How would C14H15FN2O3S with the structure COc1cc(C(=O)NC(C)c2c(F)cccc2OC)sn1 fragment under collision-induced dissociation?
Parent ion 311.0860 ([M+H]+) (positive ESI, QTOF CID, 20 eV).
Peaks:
strong (>30%): 311.087 [C14H16FN2O3S+] 159.022 [C5H7N2O2S+] 153.072 [C9H10FO+] 116.017
medium (5-30%): 185.037 141.996 [C5H4NO2S+]
